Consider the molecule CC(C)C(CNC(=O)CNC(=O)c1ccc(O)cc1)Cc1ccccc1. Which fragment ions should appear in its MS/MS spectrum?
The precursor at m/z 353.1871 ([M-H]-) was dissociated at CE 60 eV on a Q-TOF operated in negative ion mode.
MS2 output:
73.0408;0.09
92.0260;0.03
93.0346;1.00
118.0298;0.13
148.0404;0.05
Collision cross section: 190.9
